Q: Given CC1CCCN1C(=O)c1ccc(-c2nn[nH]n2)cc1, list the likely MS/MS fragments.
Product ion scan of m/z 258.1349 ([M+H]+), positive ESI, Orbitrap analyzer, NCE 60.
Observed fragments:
high, above 30% of base peak | 90.034 [C6H4N+], 130.028 [C8H4NO+], 145.039
mid, 5-30% | 41.038 [C3H5+], 63.023, 69.070 [C5H9+], 81.033 [C5H5O+], 89.038 [C7H5+], 108.044, 117.044, 135.055
low, below 5% | 86.096 [C5H12N+], 215.118
